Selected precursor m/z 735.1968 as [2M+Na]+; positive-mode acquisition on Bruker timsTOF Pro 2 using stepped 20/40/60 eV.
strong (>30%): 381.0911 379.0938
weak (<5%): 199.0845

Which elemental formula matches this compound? C18H17ClN4O2.
